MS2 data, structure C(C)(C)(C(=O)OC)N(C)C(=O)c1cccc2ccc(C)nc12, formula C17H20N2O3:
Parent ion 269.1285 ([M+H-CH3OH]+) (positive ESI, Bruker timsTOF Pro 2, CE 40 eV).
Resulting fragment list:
170.061 (1.00) C11H8NO+; 142.066 (0.46) C10H8N+; 115.055 (0.24)
CCS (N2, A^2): 157.5
